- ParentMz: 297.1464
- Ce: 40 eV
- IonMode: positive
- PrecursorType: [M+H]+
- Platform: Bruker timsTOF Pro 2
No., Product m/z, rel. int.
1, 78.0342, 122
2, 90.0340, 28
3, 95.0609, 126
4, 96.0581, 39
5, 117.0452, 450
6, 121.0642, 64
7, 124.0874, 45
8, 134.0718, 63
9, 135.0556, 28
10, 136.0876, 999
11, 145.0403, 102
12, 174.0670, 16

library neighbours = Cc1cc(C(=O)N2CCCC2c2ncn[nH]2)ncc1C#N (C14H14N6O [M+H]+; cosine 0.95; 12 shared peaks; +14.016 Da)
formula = C15H16N6O
precursor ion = C15H17N6O+
smiles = Cc1nc(C2CCCN2C(=O)c2ccc(C#N)c(C)n2)n[nH]1
